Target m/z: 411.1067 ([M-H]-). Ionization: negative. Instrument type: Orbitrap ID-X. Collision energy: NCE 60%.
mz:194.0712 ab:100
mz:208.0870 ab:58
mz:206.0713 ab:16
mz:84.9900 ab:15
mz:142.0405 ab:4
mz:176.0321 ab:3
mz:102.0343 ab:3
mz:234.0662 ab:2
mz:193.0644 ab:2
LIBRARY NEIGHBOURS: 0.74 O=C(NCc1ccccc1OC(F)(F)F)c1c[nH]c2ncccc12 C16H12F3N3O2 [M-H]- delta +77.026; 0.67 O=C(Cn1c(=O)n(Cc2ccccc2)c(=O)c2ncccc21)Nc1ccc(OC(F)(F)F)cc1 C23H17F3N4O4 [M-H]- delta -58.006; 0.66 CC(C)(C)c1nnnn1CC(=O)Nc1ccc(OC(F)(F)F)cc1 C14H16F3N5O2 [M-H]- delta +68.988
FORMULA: C21H15F3N4O2
FRAGMENTS: 208.0870 C13H10N3-, 206.0713 C13H8N3-, 194.0712 C12H8N3-, 142.0405 C8H4N3-, 102.0343 C7H4N-, 84.9900 CF3O-
SMILES: c1cccc2nc(-c3ccccn3)n(CC(=O)Nc3ccc(OC(F)(F)F)cc3)c12
